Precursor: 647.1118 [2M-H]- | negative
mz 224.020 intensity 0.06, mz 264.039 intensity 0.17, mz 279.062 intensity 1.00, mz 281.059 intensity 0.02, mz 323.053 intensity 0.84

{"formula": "C14H16N2O3S2", "fragments": "323.053 C14H15N2O3S2-", "rdbe": "8", "smiles": "CCc1sc(C(=O)NCc2nc(C(=O)O)c(C)s2)cc1C", "instrument": "Bruker timsTOF Pro 2", "collision_energy": "stepped 20/40/60 eV", "ccs": "254.2"}
